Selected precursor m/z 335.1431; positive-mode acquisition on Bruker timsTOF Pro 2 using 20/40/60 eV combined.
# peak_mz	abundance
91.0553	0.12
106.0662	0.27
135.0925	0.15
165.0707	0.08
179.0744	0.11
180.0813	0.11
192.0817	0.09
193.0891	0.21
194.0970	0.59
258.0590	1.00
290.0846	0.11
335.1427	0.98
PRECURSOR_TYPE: [M+H]+. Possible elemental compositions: C17H22N2O3S (+2.1 ppm), C15H24F2N2S2 (+2.8 ppm), C16H24ClFO4 (+3.3 ppm), C11H22ClF3N4O2 (-7.5 ppm); 63 CHNOPSFCl formulas within 10 ppm. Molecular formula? C17H22N2O3S. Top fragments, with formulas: 290.0846 C15H16NO3S+, 258.0590 C14H12NO2S+, 135.0925 C8H11N2+, 106.0662 C7H8N+, 91.0553 C7H7+. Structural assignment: COCc1ccccc1S(=O)(=O)Nc1ccccc1CN(C)C.
